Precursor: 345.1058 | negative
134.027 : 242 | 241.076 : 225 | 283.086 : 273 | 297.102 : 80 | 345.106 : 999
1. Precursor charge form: [M-H]-
2. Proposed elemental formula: C13H22N4O3S2
3. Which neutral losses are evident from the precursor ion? CH4S (methanethiol) to 297.102
4. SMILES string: CSCC(C)(O)CNc1ccc(S(=O)(=O)NCC2CC2)nn1
5. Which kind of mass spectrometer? Orbitrap ID-X
6. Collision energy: NCE 20
